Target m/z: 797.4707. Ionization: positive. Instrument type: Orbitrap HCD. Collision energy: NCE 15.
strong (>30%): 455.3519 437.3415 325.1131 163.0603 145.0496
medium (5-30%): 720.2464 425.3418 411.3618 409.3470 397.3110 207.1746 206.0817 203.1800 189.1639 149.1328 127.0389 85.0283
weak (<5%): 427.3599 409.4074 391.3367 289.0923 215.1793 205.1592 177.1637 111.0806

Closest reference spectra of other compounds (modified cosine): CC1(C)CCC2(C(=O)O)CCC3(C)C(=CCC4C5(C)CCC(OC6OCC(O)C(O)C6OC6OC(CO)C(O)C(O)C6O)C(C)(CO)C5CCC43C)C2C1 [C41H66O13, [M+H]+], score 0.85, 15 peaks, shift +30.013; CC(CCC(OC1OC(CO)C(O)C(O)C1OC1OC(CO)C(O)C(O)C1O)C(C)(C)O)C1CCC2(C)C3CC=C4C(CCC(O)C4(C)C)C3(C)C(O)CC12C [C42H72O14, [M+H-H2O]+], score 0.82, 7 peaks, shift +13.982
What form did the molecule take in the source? [M+H]+
What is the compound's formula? C42H68O14
Chemical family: Lipids and lipid-like molecules > Prenol lipids > Terpene glycosides
NP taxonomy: Terpenoids > Triterpenoids > Oleanane triterpenoids
Which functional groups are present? carboxylic acid; alcohol; glycoside
Top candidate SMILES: CC1(C)CCC2(C(=O)O)CCC3(C)C(=CCC4C5(C)CCC(OC6OC(CO)C(O)C(O)C6OC6OC(CO)C(O)C(O)C6O)C(C)(CO)C5CCC43C)C2C1
Which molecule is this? (3beta,5xi,9xi)-3-{[2-O-(beta-D-Glucopyranosyl)-beta-D-glucopyranosyl]oxy}-23-hydroxyolean-12-en-28-oic acid
What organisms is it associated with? Hedera taurica, Hedera helix, Hedera colchica
